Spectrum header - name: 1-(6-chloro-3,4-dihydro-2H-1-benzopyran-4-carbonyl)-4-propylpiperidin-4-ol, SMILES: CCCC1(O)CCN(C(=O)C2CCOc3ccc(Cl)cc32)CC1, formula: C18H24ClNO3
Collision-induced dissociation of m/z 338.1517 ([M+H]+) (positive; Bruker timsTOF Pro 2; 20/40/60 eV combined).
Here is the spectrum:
Product m/z|intensity|label
77.0396|24|C6H5+
84.0818|29|C5H10N+
103.0552|161|C8H7+
109.1019|47|C8H13+
126.1285|79|C8H16N+
131.0501|43|C9H7O+
132.0574|106|
139.0315|239|C8H8Cl+
167.0266|530|C9H8ClO+
196.0531|35|C10H11ClNO+
224.0481|22|C11H11ClNO2+
320.1414|1000|C18H23ClNO2+
338.1521|100|C18H25ClNO3+
CCS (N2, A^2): 181.0
